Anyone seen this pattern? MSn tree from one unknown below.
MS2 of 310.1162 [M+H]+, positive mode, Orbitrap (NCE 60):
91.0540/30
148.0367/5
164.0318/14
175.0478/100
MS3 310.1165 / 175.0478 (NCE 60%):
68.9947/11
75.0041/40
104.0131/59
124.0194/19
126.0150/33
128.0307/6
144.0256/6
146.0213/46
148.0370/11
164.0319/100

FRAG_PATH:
C15H15F3N3O+, minus C8H9NO gives C7H6F3N2+
Question: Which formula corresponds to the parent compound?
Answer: C15H14F3N3O
Question: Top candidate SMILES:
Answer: O=C(CNc1ccc(C(F)(F)F)cn1)NCc1ccccc1
